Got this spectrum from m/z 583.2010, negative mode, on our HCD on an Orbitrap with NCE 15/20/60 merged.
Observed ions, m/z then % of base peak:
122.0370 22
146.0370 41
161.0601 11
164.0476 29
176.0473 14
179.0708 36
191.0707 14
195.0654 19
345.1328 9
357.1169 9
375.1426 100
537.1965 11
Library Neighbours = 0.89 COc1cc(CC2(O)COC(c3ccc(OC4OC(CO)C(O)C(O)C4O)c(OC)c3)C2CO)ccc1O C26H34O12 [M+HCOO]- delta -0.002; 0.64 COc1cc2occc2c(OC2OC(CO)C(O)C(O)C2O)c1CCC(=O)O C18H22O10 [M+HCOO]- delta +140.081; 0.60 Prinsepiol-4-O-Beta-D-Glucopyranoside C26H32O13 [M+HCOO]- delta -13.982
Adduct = [M+HCOO]-
Neutral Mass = 538.2050
Formula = C26H34O12
Fragments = 375.1426 C20H23O7-, 195.0654 C10H11O4-, 191.0707 C11H11O3-, 179.0708 C10H11O3-, 176.0473 C10H8O3-, 164.0476 C9H8O3-, 146.0370 C9H6O2-, 122.0370 C7H6O2-
